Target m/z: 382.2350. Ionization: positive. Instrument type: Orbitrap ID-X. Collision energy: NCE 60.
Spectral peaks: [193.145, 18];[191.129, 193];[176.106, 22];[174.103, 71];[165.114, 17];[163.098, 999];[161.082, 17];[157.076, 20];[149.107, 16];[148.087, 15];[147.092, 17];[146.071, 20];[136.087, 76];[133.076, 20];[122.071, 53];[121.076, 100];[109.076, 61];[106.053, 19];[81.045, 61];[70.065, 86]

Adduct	[M+H]+
Precursor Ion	C20H28N7O+
Diagnostic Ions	70.065 = pyrrolinium (proline/pyrrolidine immonium)
Formula	C20H27N7O
Rdbe	11
Smiles	Cc1nc(C(=O)N2CCn3nc(C4CC4)cc3C2)nc(N2CCC(N)C2)c1C
